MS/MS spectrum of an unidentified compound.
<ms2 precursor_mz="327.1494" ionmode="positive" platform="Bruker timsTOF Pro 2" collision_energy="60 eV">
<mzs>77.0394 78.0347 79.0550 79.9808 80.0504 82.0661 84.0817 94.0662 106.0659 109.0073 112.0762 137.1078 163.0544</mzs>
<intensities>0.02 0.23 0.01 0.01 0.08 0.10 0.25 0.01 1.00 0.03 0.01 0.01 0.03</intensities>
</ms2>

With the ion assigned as [M+H]+, the free molecule has mass 327.1494 - 1.0073 = 326.1421.
Mass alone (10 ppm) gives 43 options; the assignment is C14H22N4O3S, error +2.6 ppm, RDBE 6.
Explained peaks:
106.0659 C7H8N+, loss of C7H15N3O3S
84.0817 C5H10N+, loss of C9H13N3O3S; tetrahydropyridinium (piperidine type)
82.0661 C5H8N+, loss of C9H15N3O3S
80.0504 C5H6N+, loss of C9H17N3O3S
78.0347 C5H4N+, loss of C9H19N3O3S
Candidate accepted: C1CN(S(N)(=O)=O)CCC1C(=O)N(C)C(C)c1ccccn1, C14H22N4O3S.
